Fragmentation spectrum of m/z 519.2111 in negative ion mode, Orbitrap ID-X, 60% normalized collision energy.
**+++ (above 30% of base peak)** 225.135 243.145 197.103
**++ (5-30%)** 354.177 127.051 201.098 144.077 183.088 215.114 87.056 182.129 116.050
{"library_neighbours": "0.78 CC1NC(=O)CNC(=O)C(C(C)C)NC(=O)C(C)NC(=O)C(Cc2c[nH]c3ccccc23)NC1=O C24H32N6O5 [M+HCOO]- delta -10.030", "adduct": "[M+Cl]-", "neutral_mass": "484.2434", "candidate_formulas": "C24H32N6O5 (-3.6 ppm), C23H38FN4O2PS (-4.2 ppm), C24H38ClFN4OS (-4.5 ppm); 96 CHNOPSFCl formulas within 5 ppm", "formula": "C24H32N6O5", "precursor_ion": "C24H32ClN6O5-", "fragments": "354.177 C15H24N5O5-; 116.050 C8H6N-", "class": "Carboxylic acids and derivatives", "np_class": "Amino acids and Peptides > Oligopeptides", "smiles": "CC1NC(=O)C(Cc2c[nH]c3ccccc23)NC(=O)C(C)NC(=O)C(C(C)C)NC(=O)CNC1=O", "name": "Segetalin b", "main_genus": "Gypsophila"}
